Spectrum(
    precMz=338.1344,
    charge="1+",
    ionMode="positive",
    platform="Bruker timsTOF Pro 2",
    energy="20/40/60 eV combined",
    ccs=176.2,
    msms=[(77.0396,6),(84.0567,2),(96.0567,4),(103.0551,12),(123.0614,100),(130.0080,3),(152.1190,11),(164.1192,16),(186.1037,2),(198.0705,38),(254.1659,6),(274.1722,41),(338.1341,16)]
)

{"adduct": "[M+H]+", "formula": "C16H20FN3O2S", "smiles": "Cc1ccc(CS(=O)(=O)Nc2cc(C3CCCC3)[nH]n2)c(F)c1"}
